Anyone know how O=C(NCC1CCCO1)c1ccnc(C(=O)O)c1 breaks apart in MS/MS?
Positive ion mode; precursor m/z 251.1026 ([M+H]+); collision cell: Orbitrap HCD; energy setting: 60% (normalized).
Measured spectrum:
MAJOR, over 30%: [78.0335 [C5H4N+] 106.0284 [C6H4NO+] 71.0488 [C4H7O+] 67.0539 [C5H7+] 96.0440 [C5H6NO+] 84.0566 [C5H8O+]]
MODERATE, 5 to 30%: [108.0440 [C6H6NO+] 55.0540 [C4H7+] 85.0644 [C5H9O+] 80.0491 [C5H6N+] 139.0498 [C6H7N2O2+] 83.0487 [C5H7O+]]
